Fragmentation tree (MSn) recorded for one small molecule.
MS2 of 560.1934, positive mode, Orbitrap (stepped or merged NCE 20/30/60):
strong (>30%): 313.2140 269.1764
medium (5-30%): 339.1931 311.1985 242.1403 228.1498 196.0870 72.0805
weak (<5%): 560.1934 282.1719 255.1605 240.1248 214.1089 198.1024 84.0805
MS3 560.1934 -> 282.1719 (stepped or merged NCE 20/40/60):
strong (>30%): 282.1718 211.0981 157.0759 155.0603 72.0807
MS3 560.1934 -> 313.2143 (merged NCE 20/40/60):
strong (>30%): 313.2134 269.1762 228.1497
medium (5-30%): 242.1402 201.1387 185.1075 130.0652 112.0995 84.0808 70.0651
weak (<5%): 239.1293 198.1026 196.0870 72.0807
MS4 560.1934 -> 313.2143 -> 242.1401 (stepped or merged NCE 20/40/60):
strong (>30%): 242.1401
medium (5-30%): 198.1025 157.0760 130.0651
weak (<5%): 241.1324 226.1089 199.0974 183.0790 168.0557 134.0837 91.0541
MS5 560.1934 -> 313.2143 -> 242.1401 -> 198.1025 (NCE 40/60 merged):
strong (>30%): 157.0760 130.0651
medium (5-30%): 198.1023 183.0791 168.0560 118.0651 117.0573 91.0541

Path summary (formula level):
C26H32Cl2N7O3+ -(C10H12Cl2N2O3)-> C16H20N5+
C26H32Cl2N7O3+ -(C9H7Cl2NO3)-> C17H25N6+ -(C4H9N)-> C13H16N5+ -(CH4N2)-> C12H12N3+
Adduct: [M+H]+
Formula: C26H31Cl2N7O3
Class: Diazinanes / Piperazines
Smiles: CCN1CCN(c2ccc(Nc3cc(N(C)C(=O)Nc4c(Cl)c(OC)cc(OC)c4Cl)ncn3)cc2)CC1
Name: Infigratinib
